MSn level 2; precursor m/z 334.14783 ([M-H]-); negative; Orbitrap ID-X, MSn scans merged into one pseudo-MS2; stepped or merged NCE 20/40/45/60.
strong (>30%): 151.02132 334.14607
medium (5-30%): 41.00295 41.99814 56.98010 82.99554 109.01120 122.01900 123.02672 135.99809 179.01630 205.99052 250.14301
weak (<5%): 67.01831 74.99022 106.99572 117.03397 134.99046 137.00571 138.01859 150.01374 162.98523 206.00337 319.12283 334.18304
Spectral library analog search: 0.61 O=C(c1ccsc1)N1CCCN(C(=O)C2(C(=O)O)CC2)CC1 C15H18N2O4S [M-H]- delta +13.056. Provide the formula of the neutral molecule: C18H25NO3S. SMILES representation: C(C(CC)CCCC)N1C(=O)C(O)=C(C(C)=O)C1c1cccs1.
